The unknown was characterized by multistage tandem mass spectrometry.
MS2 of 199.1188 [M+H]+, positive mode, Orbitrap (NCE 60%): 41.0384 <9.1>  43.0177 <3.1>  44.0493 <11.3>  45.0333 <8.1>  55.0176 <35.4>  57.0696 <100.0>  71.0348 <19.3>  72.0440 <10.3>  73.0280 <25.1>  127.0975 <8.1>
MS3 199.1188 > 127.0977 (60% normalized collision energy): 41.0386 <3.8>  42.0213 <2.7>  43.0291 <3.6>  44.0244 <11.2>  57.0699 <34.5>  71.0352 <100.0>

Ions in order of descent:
C8H15N4O2+ -(C3H4O2)-> C5H11N4+
Chemical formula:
C8H14N4O2
Structural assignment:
CC(C(=O)O)n1nnnc1C(C)(C)C
